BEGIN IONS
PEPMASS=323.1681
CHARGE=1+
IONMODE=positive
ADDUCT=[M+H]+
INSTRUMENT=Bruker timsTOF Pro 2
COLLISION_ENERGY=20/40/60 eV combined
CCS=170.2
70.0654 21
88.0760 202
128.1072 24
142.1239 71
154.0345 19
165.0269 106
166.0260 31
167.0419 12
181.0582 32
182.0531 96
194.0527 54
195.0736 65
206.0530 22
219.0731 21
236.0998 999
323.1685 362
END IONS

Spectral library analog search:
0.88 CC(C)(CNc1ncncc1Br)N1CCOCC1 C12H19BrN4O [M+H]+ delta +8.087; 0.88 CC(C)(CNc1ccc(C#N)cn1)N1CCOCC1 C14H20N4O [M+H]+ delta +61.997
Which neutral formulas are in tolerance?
C16H20F2N4O (+0.9 ppm), C18H24ClFN2 (-1.2 ppm), C19H19FN4 (+4.5 ppm), C11H23FN6O2S (+6.5 ppm), C9H23N8O3P (-7.0 ppm); 32 CHNOPSFCl formulas within 10 ppm
Based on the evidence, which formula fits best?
C16H20F2N4O
Functional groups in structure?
tertiary amine, benzene ring, morpholine, aryl fluoride
SMILES:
CC(C)(CNc1cnc2cc(F)c(F)cc2n1)N1CCOCC1
Can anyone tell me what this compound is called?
6,7-difluoro-N-[2-methyl-2-(morpholin-4-yl)propyl]quinoxalin-2-amine
